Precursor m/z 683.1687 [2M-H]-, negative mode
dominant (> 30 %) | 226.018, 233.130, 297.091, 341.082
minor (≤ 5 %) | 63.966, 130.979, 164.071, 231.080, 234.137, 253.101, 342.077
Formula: C14H18N2O6S
Precursor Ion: C28H35N4O12S2-
Fragments: 297.091 C13H17N2O4S-, 253.101 C12H17N2O2S-, 226.018 C9H8NO4S-
Smiles: O=C(O)c1ccc(S(=O)(=O)N2CCCC2C(=O)N2CCCC2)o1
Instrument: Bruker timsTOF Pro 2
Collision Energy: stepped 20/40/60 eV
Ccs: 239.8
